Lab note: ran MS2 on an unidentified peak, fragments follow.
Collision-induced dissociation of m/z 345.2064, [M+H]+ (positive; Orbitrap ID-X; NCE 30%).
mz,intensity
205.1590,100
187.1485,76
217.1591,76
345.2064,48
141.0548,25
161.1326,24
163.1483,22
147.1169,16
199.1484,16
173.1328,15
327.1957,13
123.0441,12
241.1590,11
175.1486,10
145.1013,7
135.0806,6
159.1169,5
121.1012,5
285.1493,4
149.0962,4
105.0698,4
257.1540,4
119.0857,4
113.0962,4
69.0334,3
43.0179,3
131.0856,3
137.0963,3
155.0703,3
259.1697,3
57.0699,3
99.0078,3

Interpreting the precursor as [M+H]+ gives M = 345.2064 - 1.0073, i.e. 344.1991 Da.
Accurate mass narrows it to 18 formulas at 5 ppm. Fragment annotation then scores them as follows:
C21H28O4 +1.1 ppm, 100%
C19H30F2OS +1.7 ppm, 91%
C11H26F2N6O4 +2.2 ppm, 80%
C15H29N4O3P +4.1 ppm, 94%
We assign C21H28O4, which fits the MS/MS peaks best (+1.1 ppm; RDBE = 8).
Annotated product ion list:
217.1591 C15H21O+, loss of C6H8O3
205.1590 C14H21O+, loss of C7H8O3
187.1485 C14H19+, loss of C7H10O4
161.1326 C12H17+, loss of C9H12O4
141.0548 C7H9O3+, loss of C14H20O
Final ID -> O1C2=C(CC3C1(C)CCC1C(C)(C)C=CC(=O)C13C)C(=O)CC(C)O2 | C21H28O4
Chiral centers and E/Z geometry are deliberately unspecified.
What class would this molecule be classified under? Naphthopyrans
